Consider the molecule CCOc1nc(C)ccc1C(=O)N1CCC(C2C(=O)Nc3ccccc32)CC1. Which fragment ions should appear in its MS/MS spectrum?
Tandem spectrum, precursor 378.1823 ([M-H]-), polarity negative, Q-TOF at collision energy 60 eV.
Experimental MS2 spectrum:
116.050	6	C8H6N-
130.066	3	C9H8N-
131.038	86	C8H5NO-
132.045	15	C8H6NO-
158.062	100	C10H8NO-
170.061	3	C11H8NO-
171.069	3	C11H9NO-
177.066	7	C9H9N2O2-
181.077	2	C12H9N2-
215.120	46	C13H15N2O-
